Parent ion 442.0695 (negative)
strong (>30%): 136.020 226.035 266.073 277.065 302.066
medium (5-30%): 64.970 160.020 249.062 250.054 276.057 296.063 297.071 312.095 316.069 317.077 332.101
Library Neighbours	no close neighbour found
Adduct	[M+HCOO]-
Candidate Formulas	C17H14F3N3O3S (+1.3 ppm), C22H17ClFNOS (+2.4 ppm), C14H21ClNO8P (+5.0 ppm); 98 CHNOPSFCl formulas within 5 ppm
Formula	C17H14F3N3O3S
Rdbe	11
Smiles	NS(=O)(=O)c1ccc(-n2nc(C(F)F)cc2-c2ccc(OC)c(F)c2)cc1
Name	Deracoxib
Instrument	Orbitrap ID-X
Collision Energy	NCE 60%
